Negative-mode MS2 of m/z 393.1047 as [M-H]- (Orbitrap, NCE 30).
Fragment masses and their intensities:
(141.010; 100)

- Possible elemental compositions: C19H23ClN2O3S (+0.5 ppm), C12H14F4N8O3 (-1.3 ppm), C20H16ClFN6 (+2.7 ppm), C13H23F4N2O3PS (+4.2 ppm), C10H23ClN4O10 (+4.3 ppm); 94 CHNOPSFCl formulas within 5 ppm
- What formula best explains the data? C19H23ClN2O3S
- Calculated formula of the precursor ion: C19H22ClN2O3S-
- SMILES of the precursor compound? CCc1c(C)sc(NC(=O)CCCOc2ccc(Cl)cc2C)c1C(N)=O
